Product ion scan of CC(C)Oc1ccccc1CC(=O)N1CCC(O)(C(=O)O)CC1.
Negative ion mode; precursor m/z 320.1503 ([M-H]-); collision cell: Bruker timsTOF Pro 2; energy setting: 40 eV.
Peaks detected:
69.0347 8 C4H5O-
98.0614 27 C5H8NO-
106.0429 10 C7H6O-
144.0668 100 C6H10NO3-
